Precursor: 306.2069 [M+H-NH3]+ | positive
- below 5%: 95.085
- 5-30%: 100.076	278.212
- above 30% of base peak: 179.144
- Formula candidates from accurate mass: C11H30N8OS (-0.5 ppm), C18H30N2O3 (+1.6 ppm), C13H28F2N6O (-9.6 ppm); 16 CHNOPSFCl formulas within 10 ppm
- Which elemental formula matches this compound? C18H30N2O3
- Label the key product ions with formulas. 278.212 C17H28NO2+, 179.144 C12H19O+, 100.076 C5H10NO+
- Does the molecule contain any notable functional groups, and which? amide; methoxy; pyrrolidine
- Any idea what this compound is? (2S,4S)-1-[2-(4-tert-butylcyclohexylidene)acetyl]-4-methoxypyrrolidine-2-carboxamide
- Elucidated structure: COC1CC(C(N)=O)N(C(=O)C=C2CCC(C(C)(C)C)CC2)C1
- Instrument: Bruker timsTOF Pro 2
- CE: 20 eV
- Collision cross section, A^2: 178.3
